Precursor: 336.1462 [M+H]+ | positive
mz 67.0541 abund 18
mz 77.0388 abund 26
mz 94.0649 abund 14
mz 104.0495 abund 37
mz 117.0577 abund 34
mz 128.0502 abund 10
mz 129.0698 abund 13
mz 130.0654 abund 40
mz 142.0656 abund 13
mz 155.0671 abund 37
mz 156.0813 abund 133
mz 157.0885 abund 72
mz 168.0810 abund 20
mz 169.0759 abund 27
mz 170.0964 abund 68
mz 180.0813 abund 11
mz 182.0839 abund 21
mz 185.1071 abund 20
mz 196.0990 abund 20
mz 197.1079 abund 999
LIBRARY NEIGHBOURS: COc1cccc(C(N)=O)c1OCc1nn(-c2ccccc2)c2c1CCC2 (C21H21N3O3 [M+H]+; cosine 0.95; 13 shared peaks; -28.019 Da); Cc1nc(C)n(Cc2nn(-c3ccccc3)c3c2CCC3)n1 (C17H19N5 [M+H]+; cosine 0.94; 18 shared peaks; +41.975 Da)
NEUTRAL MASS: 335.1382
FORMULA: C18H17N5O2
RDBE: 13
SMILES: O=C(NCc1nn(-c2ccccc2)c2c1CCC2)c1ccc(=O)[nH]n1
NAME: 6-oxo-N-({1-phenyl-1H,4H,5H,6H-cyclopenta[c]pyrazol-3-yl}methyl)-1,6-dihydropyridazine-3-carboxamide
INSTRUMENT: Bruker timsTOF Pro 2
COLLISION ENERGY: 40 eV
CCS: 185.1
